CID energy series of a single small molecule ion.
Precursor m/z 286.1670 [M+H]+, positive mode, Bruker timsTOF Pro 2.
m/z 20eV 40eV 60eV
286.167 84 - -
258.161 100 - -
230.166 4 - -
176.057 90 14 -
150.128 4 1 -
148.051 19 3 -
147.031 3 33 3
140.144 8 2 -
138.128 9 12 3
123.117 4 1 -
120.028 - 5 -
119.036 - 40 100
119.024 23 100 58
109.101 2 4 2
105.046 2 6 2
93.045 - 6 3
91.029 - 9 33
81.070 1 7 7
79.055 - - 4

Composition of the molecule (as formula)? C15H19N5O. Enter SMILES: C1CCC2C1C(C)(C)CN2C(=O)c1ccc2[nH]nnc2n1.
